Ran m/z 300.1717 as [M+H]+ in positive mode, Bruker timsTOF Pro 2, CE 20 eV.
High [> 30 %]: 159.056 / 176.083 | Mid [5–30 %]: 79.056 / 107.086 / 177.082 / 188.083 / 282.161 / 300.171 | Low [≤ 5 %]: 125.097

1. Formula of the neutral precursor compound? C17H21N3O2
2. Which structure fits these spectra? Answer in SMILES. Cc1cc(C(=O)N2CCC(O)C23CCCC3)c2n[nH]cc2c1
